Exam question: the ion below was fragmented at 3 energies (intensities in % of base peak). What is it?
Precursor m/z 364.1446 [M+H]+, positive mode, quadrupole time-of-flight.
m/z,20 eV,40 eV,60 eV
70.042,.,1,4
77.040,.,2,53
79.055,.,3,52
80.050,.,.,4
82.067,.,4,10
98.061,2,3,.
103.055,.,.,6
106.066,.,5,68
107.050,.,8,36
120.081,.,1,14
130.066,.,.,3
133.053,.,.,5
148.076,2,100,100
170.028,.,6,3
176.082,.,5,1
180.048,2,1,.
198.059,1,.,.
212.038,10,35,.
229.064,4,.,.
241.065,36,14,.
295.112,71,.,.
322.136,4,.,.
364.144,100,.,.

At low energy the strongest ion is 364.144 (C16H22N5O3S+), but at high energy 148.076 (C9H10NO+) outgrows it.
Q: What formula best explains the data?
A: C16H21N5O3S
Q: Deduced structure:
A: CC(=O)Nc1cc(S(=O)(=O)N2CCC(n3cncn3)CC2)ccc1C
Q: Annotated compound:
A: N-(2-methyl-5-{[4-(1H-1,2,4-triazol-1-yl)piperidin-1-yl]sulfonyl}phenyl)acetamide
